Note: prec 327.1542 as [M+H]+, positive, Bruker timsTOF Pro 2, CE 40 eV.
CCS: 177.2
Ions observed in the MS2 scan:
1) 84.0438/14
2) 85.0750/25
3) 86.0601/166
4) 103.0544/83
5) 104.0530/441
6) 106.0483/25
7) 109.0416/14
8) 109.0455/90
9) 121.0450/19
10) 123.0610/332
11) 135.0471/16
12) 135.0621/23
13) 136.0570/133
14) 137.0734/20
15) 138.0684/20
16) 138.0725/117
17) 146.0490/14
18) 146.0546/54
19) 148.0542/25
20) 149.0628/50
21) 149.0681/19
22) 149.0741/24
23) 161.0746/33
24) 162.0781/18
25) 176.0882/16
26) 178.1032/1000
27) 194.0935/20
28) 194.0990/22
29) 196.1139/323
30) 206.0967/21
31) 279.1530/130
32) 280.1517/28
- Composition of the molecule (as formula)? C16H23FN2O2S
- Functional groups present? amide, primary amine, thioether, benzene ring, morpholine, aryl fluoride
- What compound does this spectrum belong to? (2S)-2-amino-1-[2-(4-fluorophenyl)-6-methylmorpholin-4-yl]-4-(methylsulfanyl)butan-1-one
- Assigned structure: CSCCC(N)C(=O)N1CC(C)OC(c2ccc(F)cc2)C1
